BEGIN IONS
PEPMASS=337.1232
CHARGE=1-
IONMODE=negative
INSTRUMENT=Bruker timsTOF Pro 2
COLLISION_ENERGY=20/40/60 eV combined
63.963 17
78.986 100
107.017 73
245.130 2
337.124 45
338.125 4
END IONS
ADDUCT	[M-H]-
CANDIDATE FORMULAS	C16H22N2O4S (+1.3 ppm), C17H23FN2S2 (+5.3 ppm), C16H25ClF2OS (+6.5 ppm); 65 CHNOPSFCl formulas within 10 ppm
FORMULA	C16H22N2O4S
GROUPS	amide; sulfone; benzene ring; piperidine
SMILES	CCS(=O)(=O)CC(=O)NC1CCN(C(=O)c2ccccc2)CC1
NAME	N-(1-benzoylpiperidin-4-yl)-2-(ethanesulfonyl)acetamide
